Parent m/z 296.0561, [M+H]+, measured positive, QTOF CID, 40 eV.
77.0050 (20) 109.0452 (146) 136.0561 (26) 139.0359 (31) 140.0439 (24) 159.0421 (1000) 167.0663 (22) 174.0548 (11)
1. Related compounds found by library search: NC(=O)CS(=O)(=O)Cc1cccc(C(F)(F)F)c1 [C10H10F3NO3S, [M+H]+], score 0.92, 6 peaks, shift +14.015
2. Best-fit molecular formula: C11H12F3NO3S
3. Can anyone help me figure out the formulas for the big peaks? 159.0421 C8H6F3+; 139.0359 C8H5F2+; 109.0452 C7H6F+
4. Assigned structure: CC(C(N)=O)S(=O)(=O)Cc1cccc(C(F)(F)F)c1
5. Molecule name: 2-{[3-(trifluoromethyl)phenyl]methanesulfonyl}propanamide
